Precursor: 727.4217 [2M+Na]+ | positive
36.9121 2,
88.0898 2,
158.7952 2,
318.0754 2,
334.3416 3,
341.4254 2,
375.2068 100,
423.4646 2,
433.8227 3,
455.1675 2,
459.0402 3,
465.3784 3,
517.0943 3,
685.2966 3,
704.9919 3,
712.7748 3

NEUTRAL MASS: 352.2151
FORMULA: C22H28N2O2
INSTRUMENT: Bruker timsTOF Pro 2
COLLISION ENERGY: 60 eV
CCS: 274.8
